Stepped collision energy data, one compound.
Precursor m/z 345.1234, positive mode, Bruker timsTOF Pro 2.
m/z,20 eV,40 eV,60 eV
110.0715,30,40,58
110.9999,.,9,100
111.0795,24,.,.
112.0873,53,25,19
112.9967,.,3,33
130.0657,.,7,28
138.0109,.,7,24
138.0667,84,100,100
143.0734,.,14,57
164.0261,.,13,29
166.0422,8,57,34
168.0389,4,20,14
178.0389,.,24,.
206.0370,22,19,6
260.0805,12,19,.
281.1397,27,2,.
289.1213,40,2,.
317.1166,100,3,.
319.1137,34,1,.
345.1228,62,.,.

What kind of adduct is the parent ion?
[M+H]+
Which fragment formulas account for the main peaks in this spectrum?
178.0389 C11H4N3+; 138.0667 C6H8N3O+; 112.0873 C5H10N3+; 110.9999 C6H4Cl+; 110.0715 C5H8N3+
Determine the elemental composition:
C16H17ClN6O
Suggested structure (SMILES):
CCc1c(C(=O)Nc2cc(C)nn2C)nnn1-c1cccc(Cl)c1
Known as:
1-(3-chlorophenyl)-N-(1,3-dimethyl-1H-pyrazol-5-yl)-5-ethyl-1H-1,2,3-triazole-4-carboxamide
